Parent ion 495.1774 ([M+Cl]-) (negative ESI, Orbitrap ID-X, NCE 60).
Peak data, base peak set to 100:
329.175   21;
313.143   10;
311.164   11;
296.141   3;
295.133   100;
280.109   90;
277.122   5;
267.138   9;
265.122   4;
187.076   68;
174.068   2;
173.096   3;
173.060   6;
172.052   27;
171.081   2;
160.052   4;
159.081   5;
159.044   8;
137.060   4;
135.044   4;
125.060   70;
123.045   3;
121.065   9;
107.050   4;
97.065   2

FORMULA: C25H32O8
PRECURSOR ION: C25H32ClO8-
FRAGMENTS: 311.164 C20H23O3-; 187.076 C12H11O2-; 173.060 C11H9O2-; 172.052 C11H8O2-; 159.081 C11H11O-; 159.044 C10H7O2-; 125.060 C7H9O2-; 121.065 C8H9O-
SMILES: CC12C=CC(=O)C=C1CCC1C2C(O)CC2(C)C1CCC2(O)C(=O)COC(=O)CCC(=O)O
NAME: Prednisolone hemisuccinate
